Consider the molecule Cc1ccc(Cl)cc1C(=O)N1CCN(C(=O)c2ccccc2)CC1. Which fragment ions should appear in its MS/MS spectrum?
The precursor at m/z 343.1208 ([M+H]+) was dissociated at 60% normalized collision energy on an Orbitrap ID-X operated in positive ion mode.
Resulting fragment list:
> 53.0383:0.03
> 77.0383:0.04
> 89.0382:0.07
> 95.0488:0.47
> 98.9993:0.02
> 105.0332:0.85
> 125.0150:1.00
> 141.0100:0.08
> 143.0256:0.13
> 153.0099:0.57
> 153.0217:0.09
